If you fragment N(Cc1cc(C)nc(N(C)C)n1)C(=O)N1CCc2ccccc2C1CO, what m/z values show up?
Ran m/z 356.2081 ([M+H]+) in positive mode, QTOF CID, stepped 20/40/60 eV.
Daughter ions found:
91.0550, int 5; 117.0708, int 6; 119.0865, int 11; 128.0629, int 3; 129.0707, int 8; 146.0972, int 4
150.1035, int 31; 164.1080, int 11; 167.1299, int 6; 190.0869, int 3; 193.1093, int 100; 356.2084, int 18
CCS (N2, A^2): 189.7
